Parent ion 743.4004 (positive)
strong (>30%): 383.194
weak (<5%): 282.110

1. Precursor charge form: [2M+Na]+
2. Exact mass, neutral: 360.2049
3. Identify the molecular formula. C20H28N2O4
4. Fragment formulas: 383.194 C20H28N2NaO4+
5. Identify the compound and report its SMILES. CC1COCCN1C(=O)NCC1(c2ccc3c(c2)OCO3)CCCCC1
6. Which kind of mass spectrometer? Bruker timsTOF Pro 2
7. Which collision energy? 60 eV
8. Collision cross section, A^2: 267.6
